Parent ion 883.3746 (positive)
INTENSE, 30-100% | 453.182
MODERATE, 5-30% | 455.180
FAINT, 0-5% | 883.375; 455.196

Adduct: [2M+Na]+
Neutral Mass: 430.1926
Formula: C23H30N2O4S
Fragments: 453.182 C23H30N2NaO4S+
Rdbe: 10
Instrument: Bruker timsTOF Pro 2
Collision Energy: 20 eV
Ccs: 286.0
